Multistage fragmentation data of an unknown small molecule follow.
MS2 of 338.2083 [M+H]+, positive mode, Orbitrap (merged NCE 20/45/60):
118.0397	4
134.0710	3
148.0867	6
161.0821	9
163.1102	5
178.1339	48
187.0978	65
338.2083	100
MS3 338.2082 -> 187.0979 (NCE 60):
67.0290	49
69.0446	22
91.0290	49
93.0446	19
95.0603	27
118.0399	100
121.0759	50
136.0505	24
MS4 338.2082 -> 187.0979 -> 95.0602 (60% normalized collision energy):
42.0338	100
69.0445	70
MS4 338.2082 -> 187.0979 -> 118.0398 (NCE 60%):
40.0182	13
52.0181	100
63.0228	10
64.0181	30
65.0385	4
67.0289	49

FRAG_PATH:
C18H24N7+ -(C8H13N3)-> C10H11N4+ -(C4H7N)-> C6H4N3+
FORMULA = C18H23N7
SMILES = CCc1c(C)nc(C)nc1N1CCN(c2ccn3nccc3n2)CC1
